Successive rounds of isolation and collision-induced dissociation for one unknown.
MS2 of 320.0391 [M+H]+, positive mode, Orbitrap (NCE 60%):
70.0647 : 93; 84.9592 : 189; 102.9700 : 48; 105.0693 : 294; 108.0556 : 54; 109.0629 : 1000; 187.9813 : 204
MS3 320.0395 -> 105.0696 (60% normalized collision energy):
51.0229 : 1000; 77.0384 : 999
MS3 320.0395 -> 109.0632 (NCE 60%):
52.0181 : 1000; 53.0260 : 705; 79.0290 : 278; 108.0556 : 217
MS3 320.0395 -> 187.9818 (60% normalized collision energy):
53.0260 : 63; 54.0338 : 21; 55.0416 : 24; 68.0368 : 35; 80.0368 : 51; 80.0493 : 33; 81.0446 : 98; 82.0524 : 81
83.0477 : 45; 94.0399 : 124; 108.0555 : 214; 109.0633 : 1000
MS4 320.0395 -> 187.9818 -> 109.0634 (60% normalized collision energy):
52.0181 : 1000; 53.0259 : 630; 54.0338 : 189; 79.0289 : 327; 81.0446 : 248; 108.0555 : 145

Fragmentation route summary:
C14H15BrN3O+ -(C6H6BrN3O)-> C8H9+
C14H15BrN3O+ -(C9H8BrO)-> C5H7N3+
C14H15BrN3O+ -(C9H8O)-> C5H7BrN3+ -(Br)-> C5H7N3+
Formula: C14H14BrN3O
Smiles: N1(C(=O)Cc2ccccc2C)CCn2ncc(Br)c21
